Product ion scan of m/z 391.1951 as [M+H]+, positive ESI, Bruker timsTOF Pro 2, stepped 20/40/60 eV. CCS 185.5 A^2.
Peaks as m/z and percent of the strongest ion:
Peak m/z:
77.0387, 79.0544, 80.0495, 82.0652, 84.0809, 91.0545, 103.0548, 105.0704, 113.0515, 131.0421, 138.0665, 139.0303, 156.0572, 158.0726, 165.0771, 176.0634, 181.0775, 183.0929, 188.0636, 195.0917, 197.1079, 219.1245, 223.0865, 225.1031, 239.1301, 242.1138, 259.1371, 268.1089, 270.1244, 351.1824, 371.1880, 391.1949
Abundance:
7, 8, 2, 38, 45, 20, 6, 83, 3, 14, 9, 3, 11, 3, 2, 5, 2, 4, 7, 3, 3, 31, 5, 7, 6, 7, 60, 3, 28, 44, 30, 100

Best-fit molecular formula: C20H24F2N4O2
What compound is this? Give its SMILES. O=C(Cn1ccc(C(F)F)n1)NC1CCN(C(=O)CCc2ccccc2)CC1
